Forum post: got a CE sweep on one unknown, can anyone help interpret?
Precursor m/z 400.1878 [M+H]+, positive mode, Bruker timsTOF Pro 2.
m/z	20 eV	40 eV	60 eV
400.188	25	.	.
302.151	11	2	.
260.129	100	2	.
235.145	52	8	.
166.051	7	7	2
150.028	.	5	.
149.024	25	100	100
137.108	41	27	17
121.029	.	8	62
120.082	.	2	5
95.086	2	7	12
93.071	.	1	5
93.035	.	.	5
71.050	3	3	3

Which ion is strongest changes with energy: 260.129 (C15H18NO3+) at the low end, 149.024 (C8H5O3+) at the high end.
Neutral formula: C21H25N3O5
Predicted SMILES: C1CCCC(NC(=O)c2cccc(C(=O)O)c2)(c2noc(C3CCCO3)n2)CC1
